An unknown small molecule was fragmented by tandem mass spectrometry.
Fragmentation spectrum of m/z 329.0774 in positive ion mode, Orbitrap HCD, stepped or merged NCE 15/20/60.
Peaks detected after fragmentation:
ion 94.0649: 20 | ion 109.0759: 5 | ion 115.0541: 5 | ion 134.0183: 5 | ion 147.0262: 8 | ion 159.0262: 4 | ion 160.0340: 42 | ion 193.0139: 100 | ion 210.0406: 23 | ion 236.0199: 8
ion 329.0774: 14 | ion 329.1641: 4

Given [M+H]+, one obtains M = 329.0774 - 1.0073 = 328.0701 Da.
Filtering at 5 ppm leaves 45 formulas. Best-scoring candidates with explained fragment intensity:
C17H16N2OS2 -0.9 ppm, 100%
C10H13FN8S2 +3.8 ppm, 96%
C14H17FN2O2S2 -4.3 ppm, 100%
Candidate C17H16N2OS2 preferred (-0.9 ppm, RDBE 11); candidates such as C14H17FN2O2S2 achieve the same coverage only with more heteroatom kinds.
Assign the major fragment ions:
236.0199 C11H10NOS2+, loss of C6H7N
210.0406 C10H12NS2+, loss of C7H5NO
193.0139 C10H9S2+, loss of C7H8N2O
109.0759 C6H9N2+, loss of C11H8OS2
94.0649 C6H8N+, loss of C11H9NOS2
Which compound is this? 3-(2-{[2,2'-bithiophene]-5-yl}ethyl)-1-phenylurea, C17H16N2OS2, SMILES O=C(NCCc1ccc(-c2cccs2)s1)Nc1ccccc1.
